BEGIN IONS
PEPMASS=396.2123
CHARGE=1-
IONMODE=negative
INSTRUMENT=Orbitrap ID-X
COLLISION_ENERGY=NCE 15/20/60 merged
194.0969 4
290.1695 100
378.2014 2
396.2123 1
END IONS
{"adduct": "[M-H]-", "formula": "C23H31N3OS", "fragments": "290.1695 C16H24N3S-; 194.0969 C14H12N-", "groups": "alcohol; tertiary amine; benzene ring", "smiles": "CN(C)C1CCCCC1NC(=S)NC(c1ccccc1)C(O)c1ccccc1"}
